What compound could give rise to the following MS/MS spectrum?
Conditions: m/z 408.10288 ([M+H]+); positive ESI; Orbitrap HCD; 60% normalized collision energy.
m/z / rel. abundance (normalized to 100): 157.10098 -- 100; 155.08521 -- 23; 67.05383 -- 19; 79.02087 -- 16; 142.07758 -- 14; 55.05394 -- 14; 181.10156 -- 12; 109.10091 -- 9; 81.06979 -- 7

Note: [M+H]+ assumed; M = 408.10288 - 1.0073 = 407.0956 Da.
Taking C20H22ClNO4S from the 94 candidates at 5 ppm (-0.5 ppm error, RDBE 10).
Diagnostic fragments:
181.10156 C14H13+, loss of C6H10ClNO4S
157.10098 C12H13+, loss of C8H10ClNO4S
155.08521 C12H11+, loss of C8H12ClNO4S
142.07758 C11H10+, loss of C9H13ClNO4S
55.05394 C4H7+, loss of C16H16ClNO4S
Final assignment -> terutroban, C20H22ClNO4S, N(C1CCc2c(ccc(C)c2CCC(=O)O)C1)S(=O)(=O)c1ccc(Cl)cc1
